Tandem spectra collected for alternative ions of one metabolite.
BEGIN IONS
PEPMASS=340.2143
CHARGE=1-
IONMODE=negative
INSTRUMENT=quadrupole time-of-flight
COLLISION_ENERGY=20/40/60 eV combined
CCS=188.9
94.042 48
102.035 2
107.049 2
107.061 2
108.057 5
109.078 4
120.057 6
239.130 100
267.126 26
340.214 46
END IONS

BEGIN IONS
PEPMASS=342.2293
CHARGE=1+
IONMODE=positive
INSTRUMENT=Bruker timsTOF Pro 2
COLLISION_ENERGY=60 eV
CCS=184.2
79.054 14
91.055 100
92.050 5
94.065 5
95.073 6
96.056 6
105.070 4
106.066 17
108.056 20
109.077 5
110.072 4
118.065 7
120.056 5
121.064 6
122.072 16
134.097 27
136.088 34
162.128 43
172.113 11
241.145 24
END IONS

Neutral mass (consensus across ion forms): 341.2216 from 340.2143 as [M-H]-, 341.2220 from 342.2293 as [M+H]+
Formula	C19H27N5O
Fragments	from the [M+H]+ precursor, 241.145 C14H17N4+, 162.128 C11H16N+, 136.088 C7H10N3+, 134.097 C9H12N+, 91.055 C7H7+
Smiles	CCN(CC)C(=O)C(c1ccccc1)N1CCC(c2nnc[nH]2)CC1
